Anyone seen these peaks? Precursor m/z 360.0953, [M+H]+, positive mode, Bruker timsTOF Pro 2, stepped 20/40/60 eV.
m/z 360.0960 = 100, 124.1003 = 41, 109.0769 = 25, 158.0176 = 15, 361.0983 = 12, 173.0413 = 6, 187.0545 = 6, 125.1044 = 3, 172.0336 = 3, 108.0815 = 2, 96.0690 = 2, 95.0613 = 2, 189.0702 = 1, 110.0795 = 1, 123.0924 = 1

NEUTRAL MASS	359.0871
FORMULA	C15H19ClFN3O2S
FRAGMENTS	124.1003 C7H12N2+
SMILES	CCN(c1ccc(Cl)cc1F)S(=O)(=O)c1c(C)nn(CC)c1C
NAME	N-(4-chloro-2-fluorophenyl)-N,1-diethyl-3,5-dimethyl-1H-pyrazole-4-sulfonamide
